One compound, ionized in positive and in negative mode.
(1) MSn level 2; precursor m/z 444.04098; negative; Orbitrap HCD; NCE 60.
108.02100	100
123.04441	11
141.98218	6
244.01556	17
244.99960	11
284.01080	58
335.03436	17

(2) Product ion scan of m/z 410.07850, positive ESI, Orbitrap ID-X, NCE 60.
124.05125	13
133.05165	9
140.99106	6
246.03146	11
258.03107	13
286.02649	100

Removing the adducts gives 409.0716 from 444.04098 as [M+Cl]-; 409.0712 from 410.07850 as [M+H]+.
Question: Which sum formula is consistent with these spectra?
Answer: C22H16ClNO5
Question: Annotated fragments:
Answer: from the [M+H]+ precursor, 286.02649 C15H9ClNO3+, 258.03107 C14H9ClNO2+, 246.03146 C13H9ClNO2+, 133.05165 C8H7NO+
Question: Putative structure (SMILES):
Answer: COc1ccc(OCC(=O)Nc2ccc3c(=O)c4cccc(Cl)c4oc3c2)cc1
